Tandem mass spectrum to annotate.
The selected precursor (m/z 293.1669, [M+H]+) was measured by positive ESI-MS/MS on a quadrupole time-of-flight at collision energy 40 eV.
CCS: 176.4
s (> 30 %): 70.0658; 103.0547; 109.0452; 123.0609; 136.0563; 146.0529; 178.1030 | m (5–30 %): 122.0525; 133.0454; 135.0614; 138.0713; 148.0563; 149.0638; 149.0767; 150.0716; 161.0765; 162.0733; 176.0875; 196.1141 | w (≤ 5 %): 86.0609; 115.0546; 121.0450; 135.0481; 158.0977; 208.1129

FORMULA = C16H21FN2O2
SMILES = CC1CN(C(=O)CNC2CC2)CC(c2ccc(F)cc2)O1
NAME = 2-(cyclopropylamino)-1-[2-(4-fluorophenyl)-6-methylmorpholin-4-yl]ethan-1-one
